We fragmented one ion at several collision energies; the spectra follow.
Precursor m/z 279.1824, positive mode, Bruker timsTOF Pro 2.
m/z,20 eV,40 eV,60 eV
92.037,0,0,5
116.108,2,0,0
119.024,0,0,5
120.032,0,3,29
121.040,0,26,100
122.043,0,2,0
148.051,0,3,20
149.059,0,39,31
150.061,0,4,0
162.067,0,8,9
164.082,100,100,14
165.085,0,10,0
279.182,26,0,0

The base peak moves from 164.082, C8H10N3O+, at the lowest energy to 121.040, C6H5N2O+, at the highest.
ADDUCT: [M+H]+
FORMULA: C14H22N4O2
SMILES: CC1CN(C(=O)Nc2ccc(N(C)C)nc2)CC(C)O1
NAME: N-[6-(dimethylamino)pyridin-3-yl]-2,6-dimethylmorpholine-4-carboxamide
